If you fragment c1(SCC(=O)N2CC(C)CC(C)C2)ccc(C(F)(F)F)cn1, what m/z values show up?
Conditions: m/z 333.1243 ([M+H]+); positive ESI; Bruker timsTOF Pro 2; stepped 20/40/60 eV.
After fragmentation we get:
strong (>30%): 114.129 [C7H16N+] 192.010 [C7H5F3NS+] 220.005 [C8H5F3NOS+]
medium (5-30%): 146.022 [C6H3F3N+]
weak (<5%): 126.016 148.038 [C6H5F3N+]
